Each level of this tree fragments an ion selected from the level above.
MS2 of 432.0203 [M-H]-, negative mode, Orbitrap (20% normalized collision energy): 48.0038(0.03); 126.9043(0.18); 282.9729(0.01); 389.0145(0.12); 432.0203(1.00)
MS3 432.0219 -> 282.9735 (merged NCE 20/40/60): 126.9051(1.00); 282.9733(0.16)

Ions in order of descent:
C18H15IN3O2- -(C8H7NO2)-> C10H8IN2-
1. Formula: C18H16IN3O2
2. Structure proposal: c1cc(Nc2c(C(N)=O)cnc3c(C)cc(I)cc23)cc(OC)c1
3. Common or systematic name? 6-iodo-4-(3-methoxyphenylamino)-8-methylquinoline-3-carboxamide
